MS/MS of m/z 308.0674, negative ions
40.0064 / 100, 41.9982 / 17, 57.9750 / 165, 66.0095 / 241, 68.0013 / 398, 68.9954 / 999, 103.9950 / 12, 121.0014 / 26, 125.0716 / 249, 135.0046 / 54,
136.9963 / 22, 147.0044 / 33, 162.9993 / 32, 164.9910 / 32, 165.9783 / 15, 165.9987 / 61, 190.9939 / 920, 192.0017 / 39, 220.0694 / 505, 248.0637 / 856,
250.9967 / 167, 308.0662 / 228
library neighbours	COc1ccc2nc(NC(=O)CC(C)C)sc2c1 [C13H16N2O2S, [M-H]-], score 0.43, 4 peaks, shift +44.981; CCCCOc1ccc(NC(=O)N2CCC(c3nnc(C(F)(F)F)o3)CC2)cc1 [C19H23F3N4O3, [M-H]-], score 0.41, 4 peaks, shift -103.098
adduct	[M-H]-
candidate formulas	C16H17ClFNS (-2.4 ppm), C7H17ClFN3O7 (+2.5 ppm), C17H12FN3S (+3.5 ppm), C11H14F3N3O2S (-3.9 ppm); 28 CHNOPSFCl formulas within 5 ppm
formula	C11H14F3N3O2S
groups	amide, lactam, thioether, trifluoromethyl
smiles	CC(C)(C)C(=O)NC1(C(F)(F)F)N=C2SCCN2C1=O
instrument	Orbitrap ID-X, MSn scans merged into one pseudo-MS2
collision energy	merged NCE 20/30/40/60
